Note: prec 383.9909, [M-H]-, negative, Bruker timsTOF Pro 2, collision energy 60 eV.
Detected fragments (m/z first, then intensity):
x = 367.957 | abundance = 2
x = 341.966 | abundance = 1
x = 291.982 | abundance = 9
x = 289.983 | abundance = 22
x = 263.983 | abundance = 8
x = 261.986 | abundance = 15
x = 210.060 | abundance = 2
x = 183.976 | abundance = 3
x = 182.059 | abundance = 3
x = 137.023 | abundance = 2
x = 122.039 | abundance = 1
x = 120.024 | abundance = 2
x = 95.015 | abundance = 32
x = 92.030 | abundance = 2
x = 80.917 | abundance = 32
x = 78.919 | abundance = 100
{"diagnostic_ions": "78.919 = bromide", "formula": "C15H16BrNO4S", "groups": "methoxy; aniline nitrogen; sulfonamide; benzene ring; aryl bromide", "smiles": "COc1ccc(S(=O)(=O)Nc2ccc(C)c(Br)c2)cc1OC"}
